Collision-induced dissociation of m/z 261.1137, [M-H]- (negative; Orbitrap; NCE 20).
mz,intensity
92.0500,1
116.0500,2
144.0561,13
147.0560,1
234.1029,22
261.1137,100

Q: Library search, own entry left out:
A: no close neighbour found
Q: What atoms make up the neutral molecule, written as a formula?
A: C16H14N4
Q: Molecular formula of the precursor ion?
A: C16H13N4-
Q: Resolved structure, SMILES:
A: c1cncc(C2CC2Nc2ncnc3ccccc23)c1
